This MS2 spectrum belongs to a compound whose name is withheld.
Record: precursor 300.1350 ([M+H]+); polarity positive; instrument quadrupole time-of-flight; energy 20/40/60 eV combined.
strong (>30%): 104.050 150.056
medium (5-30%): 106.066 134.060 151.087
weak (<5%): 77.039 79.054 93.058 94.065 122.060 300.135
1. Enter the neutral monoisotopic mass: 299.1270
2. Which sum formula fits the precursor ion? C16H18N3O3+
3. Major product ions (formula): 151.087 C8H11N2O+, 150.056 C8H8NO2+, 134.060 C8H8NO+, 106.066 C7H8N+, 104.050 C7H6N+
4. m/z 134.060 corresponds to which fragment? C8H8NO+
5. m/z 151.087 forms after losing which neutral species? C8H7NO2
6. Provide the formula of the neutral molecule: C16H17N3O3
7. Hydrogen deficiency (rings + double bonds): 10
8. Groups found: carboxylic acid; amide; pyridine
9. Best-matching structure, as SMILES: CCc1ccnc(C(=O)NC(Cc2ccncc2)C(=O)O)c1
